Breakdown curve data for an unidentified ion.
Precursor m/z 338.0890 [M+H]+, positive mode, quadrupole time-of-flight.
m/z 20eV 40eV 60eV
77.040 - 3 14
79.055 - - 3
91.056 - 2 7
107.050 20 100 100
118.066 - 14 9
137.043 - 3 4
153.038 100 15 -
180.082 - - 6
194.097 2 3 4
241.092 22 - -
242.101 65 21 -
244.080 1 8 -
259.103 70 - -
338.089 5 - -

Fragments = 259.103 C15H17NOS+, 242.101 C15H16NS+, 153.038 C8H9OS+, 118.066 C8H8N+, 77.040 C6H5+
Formula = C16H19NO3S2
Smiles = CN(Cc1ccc(S(C)=O)cc1)c1ccccc1S(C)(=O)=O
